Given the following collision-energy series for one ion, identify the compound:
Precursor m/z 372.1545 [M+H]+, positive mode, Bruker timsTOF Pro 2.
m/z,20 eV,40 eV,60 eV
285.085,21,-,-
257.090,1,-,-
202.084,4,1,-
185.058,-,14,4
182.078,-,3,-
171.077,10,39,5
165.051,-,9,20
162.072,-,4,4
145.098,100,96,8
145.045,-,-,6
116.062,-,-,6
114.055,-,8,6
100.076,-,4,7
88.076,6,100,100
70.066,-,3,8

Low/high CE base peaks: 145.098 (C6H13N2O2+) / 88.076 (C4H10NO+).
Proposed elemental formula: C17H20F3N3O3
Elucidated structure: O=C(NCC(=O)N1CCOCC1)NC1CC1c1ccccc1C(F)(F)F
Name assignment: 1-[2-(morpholin-4-yl)-2-oxoethyl]-3-{2-[2-(trifluoromethyl)phenyl]cyclopropyl}urea
